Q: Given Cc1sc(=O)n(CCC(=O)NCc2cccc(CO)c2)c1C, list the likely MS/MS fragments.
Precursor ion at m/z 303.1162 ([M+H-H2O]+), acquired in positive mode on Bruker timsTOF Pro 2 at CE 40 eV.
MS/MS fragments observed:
105.070 100
112.022 22
140.017 19
120.081 12
182.027 9
154.033 7
184.112 7
232.079 5
131.086 5
79.054 4
155.087 4
103.054 4
